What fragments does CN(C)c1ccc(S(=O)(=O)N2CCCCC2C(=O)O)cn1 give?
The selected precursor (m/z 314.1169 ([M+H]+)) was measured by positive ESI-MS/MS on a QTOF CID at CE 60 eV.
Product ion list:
STRONG, >30% at m/z 107.0610 [C6H7N2+]	121.0767 [C7H9N2+]	122.0842 [C7H10N2+].
MEDIUM, 5-30% at m/z 78.0344 [C5H4N+]	79.0422 [C5H5N+]	80.0503 [C5H6N+]	82.0656 [C5H8N+]	93.0577 [C6H7N+]	94.0655 [C6H8N+]	106.0531 [C6H6N2+]	109.0766 [C6H9N2+]	137.0717	139.0872.
WEAK, <5% at m/z 94.0534	104.0501 [C7H6N+]	110.0604 [C6H8NO+].
Collision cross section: 170.2
